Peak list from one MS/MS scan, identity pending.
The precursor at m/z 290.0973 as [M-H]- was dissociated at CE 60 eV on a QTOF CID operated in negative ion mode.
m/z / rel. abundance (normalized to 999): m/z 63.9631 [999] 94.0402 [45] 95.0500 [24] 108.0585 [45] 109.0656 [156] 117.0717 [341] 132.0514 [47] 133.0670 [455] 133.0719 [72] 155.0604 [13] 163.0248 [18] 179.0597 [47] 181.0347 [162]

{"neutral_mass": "291.1041", "precursor_ion": "C14H16N3O2S-", "fragments": "181.0347 C9H9O2S-; 117.0717 C9H9-; 63.9631 O2S-", "formula": "C14H17N3O2S", "rdbe": "8", "groups": "aniline nitrogen; sulfonamide; benzene ring; pyrazole", "smiles": "CCc1cc(NS(=O)(=O)c2ccc3c(c2)CCC3)[nH]n1", "name": "N-(3-ethyl-1H-pyrazol-5-yl)-2,3-dihydro-1H-indene-5-sulfonamide"}
